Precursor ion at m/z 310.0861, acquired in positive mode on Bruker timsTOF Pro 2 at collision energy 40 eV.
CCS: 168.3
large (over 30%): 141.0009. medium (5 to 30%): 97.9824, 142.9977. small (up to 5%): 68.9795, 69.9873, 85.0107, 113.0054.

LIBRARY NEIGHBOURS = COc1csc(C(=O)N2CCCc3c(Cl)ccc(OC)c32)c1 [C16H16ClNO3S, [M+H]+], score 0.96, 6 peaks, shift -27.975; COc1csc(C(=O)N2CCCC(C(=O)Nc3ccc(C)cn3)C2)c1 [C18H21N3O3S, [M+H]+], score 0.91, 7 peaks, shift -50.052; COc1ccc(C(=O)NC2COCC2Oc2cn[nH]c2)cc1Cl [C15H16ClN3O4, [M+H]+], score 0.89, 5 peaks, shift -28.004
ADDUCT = [M+H]+
FORMULA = C13H15N3O4S
FRAGMENTS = 141.0009 C6H5O2S+
GROUPS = amide; methoxy; morpholine; thiophene
SMILES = COc1csc(C(=O)N2CCOCC2c2nnc(C)o2)c1
